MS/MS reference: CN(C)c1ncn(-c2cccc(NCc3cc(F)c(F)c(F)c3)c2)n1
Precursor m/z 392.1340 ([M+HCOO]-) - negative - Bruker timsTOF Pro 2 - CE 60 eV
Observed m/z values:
90.9989: 10 "C6F-"
111.0046: 100 "C6HF2-"
131.0110: 91 "C6H2F3-"
144.0566: 19 "C8H6N3-"
